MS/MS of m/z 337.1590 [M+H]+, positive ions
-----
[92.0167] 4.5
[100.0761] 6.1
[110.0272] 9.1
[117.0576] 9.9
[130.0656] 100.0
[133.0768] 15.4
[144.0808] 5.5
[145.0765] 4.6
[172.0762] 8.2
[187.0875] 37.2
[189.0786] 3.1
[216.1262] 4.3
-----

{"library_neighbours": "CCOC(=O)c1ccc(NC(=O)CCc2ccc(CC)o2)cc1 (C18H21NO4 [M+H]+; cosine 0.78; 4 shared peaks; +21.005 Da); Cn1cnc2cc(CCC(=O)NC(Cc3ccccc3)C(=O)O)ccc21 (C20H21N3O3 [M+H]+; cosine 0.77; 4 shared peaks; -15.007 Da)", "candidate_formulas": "C10H24N8OS2 (+0.8 ppm), C15H18F2N6O (+2.1 ppm), C13H23F2N4O2P (-2.8 ppm), C17H24N2O3S (+2.9 ppm), C9H23ClF2N6O3 (+8.6 ppm); 50 CHNOPSFCl formulas within 10 ppm", "formula": "C17H24N2O3S", "fragments": "187.0875 C11H11N2O+, 172.0762 C11H10NO+, 130.0656 C9H8N+, 117.0576 C8H7N+, 110.0272 C2H8NO2S+", "rdbe": "7", "groups": "amide; sulfone; benzene ring; indole", "smiles": "CC(C)(C)S(=O)(=O)CCNC(=O)CCn1ccc2ccccc21", "instrument": "Bruker timsTOF Pro 2", "collision_energy": "40 eV", "ccs": "172.6"}
